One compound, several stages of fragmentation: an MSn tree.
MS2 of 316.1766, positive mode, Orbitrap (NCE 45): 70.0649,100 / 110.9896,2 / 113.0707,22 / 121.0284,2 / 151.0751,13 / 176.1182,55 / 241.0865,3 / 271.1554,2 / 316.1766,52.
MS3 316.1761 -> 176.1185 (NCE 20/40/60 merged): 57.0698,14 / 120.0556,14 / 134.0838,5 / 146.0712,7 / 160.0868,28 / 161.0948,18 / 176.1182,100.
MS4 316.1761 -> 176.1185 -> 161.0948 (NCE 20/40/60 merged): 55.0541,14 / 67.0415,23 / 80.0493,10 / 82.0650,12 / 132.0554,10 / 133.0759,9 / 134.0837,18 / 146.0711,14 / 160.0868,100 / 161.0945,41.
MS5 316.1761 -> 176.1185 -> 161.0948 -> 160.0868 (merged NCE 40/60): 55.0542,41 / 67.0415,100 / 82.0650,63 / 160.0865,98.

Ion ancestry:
C16H22N5O2+ -(C6H8N2O2)-> C10H14N3+ -(CH3)-> C9H11N3+ -(H)-> C9H10N3+
Question: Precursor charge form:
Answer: [M+H]+
Question: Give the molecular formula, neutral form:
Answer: C16H21N5O2
Question: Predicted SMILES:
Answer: C(=O)(c1ccc2nc(C(C)(C)C)cn2n1)N1CCCC1C(N)=O
